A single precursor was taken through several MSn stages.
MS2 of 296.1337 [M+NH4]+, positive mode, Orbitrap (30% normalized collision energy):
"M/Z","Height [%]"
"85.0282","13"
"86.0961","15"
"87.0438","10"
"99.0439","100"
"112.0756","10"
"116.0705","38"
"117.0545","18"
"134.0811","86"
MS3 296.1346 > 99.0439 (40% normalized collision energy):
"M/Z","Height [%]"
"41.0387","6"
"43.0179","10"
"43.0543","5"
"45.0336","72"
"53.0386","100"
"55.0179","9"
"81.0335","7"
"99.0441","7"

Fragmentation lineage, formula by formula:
C11H22NO8+ -(C6H15NO6)-> C5H7O2+
{"formula": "C11H18O8", "class": "Lipids and lipid-like molecules / Saccharolipids", "smiles": "C=C(CCOC1OC(CO)C(O)C(O)C1O)C(=O)O", "name": "Securiterpenoside"}
